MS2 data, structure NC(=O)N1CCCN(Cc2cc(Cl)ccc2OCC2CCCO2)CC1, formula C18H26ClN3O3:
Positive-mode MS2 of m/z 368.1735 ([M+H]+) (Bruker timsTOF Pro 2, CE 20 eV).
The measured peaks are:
strong (>30%): 325.168 [C17H26ClN2O2+] 368.174 [C18H27ClN3O3+]
medium (5-30%): 181.042 [C10H10ClO+]
weak (<5%): 225.069 [C12H14ClO2+] 351.147 [C18H24ClN2O3+]
CCS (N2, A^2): 183.5
